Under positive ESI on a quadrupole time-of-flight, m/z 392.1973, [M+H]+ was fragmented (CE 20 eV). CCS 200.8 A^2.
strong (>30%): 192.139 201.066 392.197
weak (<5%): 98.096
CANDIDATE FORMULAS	C23H25N3O3 (+1.1 ppm), C16H30FN5OS2 (+6.2 ppm), C11H31FN7O3PS (-7.8 ppm); 80 CHNOPSFCl formulas within 10 ppm
FORMULA	C23H25N3O3
PRECURSOR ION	C23H26N3O3+
FRAGMENTS	201.066 C11H9N2O2+; 192.139 C12H18NO+
GROUPS	amide; benzene ring; piperidine; pyrimidine
SMILES	c1ccccc1OCC1CCN(C(=O)CCc2nc3ccccc3c(=O)[nH]2)CC1
NAME	2-{3-oxo-3-[4-(phenoxymethyl)piperidin-1-yl]propyl}-3,4-dihydroquinazolin-4-one
